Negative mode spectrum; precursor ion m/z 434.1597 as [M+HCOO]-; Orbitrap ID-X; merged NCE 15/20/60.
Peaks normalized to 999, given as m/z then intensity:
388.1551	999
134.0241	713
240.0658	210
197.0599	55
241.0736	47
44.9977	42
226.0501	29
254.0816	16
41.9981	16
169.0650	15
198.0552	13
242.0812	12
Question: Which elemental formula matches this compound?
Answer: C24H23NO4
Question: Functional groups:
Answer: amide; ketone; methoxy; benzene ring
Question: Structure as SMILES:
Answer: CCC(Oc1cccc(NC(=O)c2cccc(OC)c2)c1)C(=O)c1ccccc1
